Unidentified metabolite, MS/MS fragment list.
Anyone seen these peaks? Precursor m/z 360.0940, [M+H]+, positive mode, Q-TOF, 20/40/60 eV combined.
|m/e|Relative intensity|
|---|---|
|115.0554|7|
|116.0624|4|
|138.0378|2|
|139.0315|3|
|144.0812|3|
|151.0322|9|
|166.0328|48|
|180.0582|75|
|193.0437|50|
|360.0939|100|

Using [M+H]+, the arithmetic 360.0940 - 1.0073 gives 359.0867 Da for M.
Mass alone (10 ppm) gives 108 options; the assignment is C18H18ClN3OS, error +2.3 ppm, RDBE 11.
Breaking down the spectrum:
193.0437 C9H9N2OS+, loss of C9H10ClN
180.0582 C10H11ClN+, loss of C8H8N2OS
151.0322 C7H7N2S+, loss of C11H12ClNO
116.0624 C9H8+, loss of C9H11ClN3OS
115.0554 C9H7+, loss of C9H12ClN3OS
It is 2-[(5-chloro-1,2,3,4-tetrahydroisoquinolin-2-yl)methyl]-5,6-dimethyl-3H,4H-thieno[2,3-d]pyrimidin-4-one, C18H18ClN3OS; SMILES string Cc1sc2nc(CN3CCc4c(Cl)cccc4C3)[nH]c(=O)c2c1C.
